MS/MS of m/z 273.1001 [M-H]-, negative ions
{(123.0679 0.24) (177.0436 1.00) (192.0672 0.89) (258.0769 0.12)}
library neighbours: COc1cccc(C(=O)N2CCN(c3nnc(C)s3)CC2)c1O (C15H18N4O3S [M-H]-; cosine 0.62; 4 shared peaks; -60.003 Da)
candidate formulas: C6H20ClN6O2P (0.0 ppm), C10H15FN4O4 (-1.3 ppm), C12H22Cl2F2 (+2.6 ppm), C13H14N4O3 (+2.9 ppm); 12 CHNOPSFCl formulas within 5 ppm
formula: C13H14N4O3
neutral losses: CH3 (a methyl radical) to 258.0769
smiles: COc1ccc(O)c(C(=O)N2CCn3cnnc3C2)c1
instrument: Orbitrap ID-X
collision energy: NCE 30
